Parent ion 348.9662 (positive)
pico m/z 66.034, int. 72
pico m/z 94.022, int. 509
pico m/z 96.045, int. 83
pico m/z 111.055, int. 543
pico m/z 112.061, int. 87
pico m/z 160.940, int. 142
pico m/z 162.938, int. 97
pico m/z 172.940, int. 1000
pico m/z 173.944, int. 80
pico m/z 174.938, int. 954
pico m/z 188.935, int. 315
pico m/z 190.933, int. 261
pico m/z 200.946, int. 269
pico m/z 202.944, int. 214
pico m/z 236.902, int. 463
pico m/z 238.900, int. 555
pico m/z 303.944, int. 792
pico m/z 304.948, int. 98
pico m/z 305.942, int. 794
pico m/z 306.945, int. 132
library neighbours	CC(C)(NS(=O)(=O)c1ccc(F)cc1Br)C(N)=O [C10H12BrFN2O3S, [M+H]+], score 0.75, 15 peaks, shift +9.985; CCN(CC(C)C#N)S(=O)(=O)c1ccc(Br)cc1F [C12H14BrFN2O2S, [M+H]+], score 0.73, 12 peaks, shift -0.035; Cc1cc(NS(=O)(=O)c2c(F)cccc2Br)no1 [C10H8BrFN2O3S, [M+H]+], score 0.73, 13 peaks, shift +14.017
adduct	[M+H]+
neutral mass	347.9580
formula	C11H10BrFN2O3S
neutral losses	CH3NO (formamide (or NH3 + CO)) to 303.944
groups	amide, sulfonamide, benzene ring, aryl fluoride, aryl bromide, alkyne
smiles	C#CCC(NS(=O)(=O)c1ccc(F)cc1Br)C(N)=O
instrument	Bruker timsTOF Pro 2
collision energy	stepped 20/40/60 eV
ccs	161.3
